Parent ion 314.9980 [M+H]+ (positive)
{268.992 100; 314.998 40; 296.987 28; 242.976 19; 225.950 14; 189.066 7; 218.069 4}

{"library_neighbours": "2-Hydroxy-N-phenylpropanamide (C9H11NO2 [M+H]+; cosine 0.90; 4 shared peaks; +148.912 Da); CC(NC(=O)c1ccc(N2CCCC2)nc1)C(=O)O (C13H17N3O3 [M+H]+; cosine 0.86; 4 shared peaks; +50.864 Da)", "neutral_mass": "313.9902", "formula": "C11H11BrN2O4", "rdbe": "7", "name": "N'-[(6-bromo-1,3-benzodioxol-5-yl)methylene]-2-hydroxypropanohydrazide", "smiles": "C1Oc2cc(Br)c(C=NNC(=O)C(C)O)cc2O1", "instrument": "Orbitrap ID-X", "collision_energy": "NCE 20"}
